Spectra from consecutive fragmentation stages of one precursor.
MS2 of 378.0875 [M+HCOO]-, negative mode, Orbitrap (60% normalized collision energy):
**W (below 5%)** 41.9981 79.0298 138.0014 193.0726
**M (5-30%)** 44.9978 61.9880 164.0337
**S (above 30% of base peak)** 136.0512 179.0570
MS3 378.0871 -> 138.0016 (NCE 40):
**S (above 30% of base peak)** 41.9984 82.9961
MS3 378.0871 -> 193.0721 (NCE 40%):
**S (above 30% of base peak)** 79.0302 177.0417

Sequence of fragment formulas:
C15H16N5O5S- -(C9H12N4O4)-> C6H4NOS-
C15H16N5O5S- -(C7H7NO3S)-> C8H9N4O2-
Question: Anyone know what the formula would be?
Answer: C14H15N5O3S
Question: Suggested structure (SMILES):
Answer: Cn1c(=O)c2c(ncn2CC(=O)NCc2ccsc2)n(C)c1=O
